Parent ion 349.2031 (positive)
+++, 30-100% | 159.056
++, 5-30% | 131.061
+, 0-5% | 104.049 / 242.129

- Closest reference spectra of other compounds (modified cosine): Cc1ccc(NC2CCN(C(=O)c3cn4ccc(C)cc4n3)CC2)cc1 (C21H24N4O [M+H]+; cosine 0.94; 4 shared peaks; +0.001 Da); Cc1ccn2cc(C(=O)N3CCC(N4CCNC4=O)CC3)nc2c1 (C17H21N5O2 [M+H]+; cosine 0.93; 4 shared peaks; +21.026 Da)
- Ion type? [M+H]+
- If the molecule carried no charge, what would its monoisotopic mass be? 348.1950
- Molecular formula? C21H24N4O
- Structure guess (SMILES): Cc1ccn2cc(C(=O)N3CCC(Nc4ccccc4C)CC3)nc2c1
- MS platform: Bruker timsTOF Pro 2
- Which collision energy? 40 eV
- Collision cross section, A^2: 190.6
